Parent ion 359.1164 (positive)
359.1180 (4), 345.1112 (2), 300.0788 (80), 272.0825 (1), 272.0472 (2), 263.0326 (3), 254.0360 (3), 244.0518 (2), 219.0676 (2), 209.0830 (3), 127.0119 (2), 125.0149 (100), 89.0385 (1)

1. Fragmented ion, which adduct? [M+H]+
2. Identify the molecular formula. C19H19ClN2O3
3. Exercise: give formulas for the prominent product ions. 300.0788 C17H15ClNO2+, 125.0149 C7H6Cl+
4. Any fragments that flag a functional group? 125.0149 = chlorobenzyl
5. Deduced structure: CCOc1ccc2c(c1)C(NC(C)=O)C(=O)N2Cc1cccc(Cl)c1
6. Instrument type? Orbitrap ID-X
7. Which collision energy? NCE 20/30/60 merged
